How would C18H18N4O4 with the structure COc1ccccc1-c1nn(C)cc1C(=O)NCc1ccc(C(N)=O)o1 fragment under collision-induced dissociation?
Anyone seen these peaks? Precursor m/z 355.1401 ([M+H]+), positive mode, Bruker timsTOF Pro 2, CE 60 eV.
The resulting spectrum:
215.0820	35	C12H11N2O2+
200.0588	999	C11H8N2O2+
199.0502	70	C11H7N2O2+
174.0793	57	C10H10N2O+
172.0642	152	C10H8N2O+
171.0552	69	C10H7N2O+
159.0919	39	C10H11N2+
146.0599	59
144.0693	33	C9H8N2+
143.0617	37	C9H7N2+
124.0399	78	C6H6NO2+
117.0577	34
116.0498	39
96.0447	88	C5H6NO+
79.0185	71	C5H3O+
CCS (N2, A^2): 183.6
